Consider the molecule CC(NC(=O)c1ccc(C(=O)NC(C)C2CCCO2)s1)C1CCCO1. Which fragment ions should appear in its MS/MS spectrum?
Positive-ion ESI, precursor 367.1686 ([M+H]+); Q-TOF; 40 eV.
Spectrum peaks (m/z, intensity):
110.9904[1000] [C5H3OS+]
224.0749[558] [C11H14NO2S+]
252.0698[547] [C12H14NO3S+]
128.0171[431] [C5H6NOS+]
153.9963[182] [C6H4NO2S+]
99.0810[158] [C6H11O+]
97.0653[126] [C6H9O+]
114.0917[126] [C6H12NO+]
81.0702[99] [C6H9+]
209.0272[62] [C10H9O3S+]
207.0484[58] [C11H11O2S+]
171.0229[57]
Collision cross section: 197.2
